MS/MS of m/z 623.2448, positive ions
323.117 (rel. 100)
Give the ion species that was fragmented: [2M+Na]+
Neutral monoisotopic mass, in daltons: 300.1274
So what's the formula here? C17H17FN2O2
What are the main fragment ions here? 323.117 C17H17FN2NaO2+
MS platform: Bruker timsTOF Pro 2
CE: 20 eV
CCS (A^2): 248.6
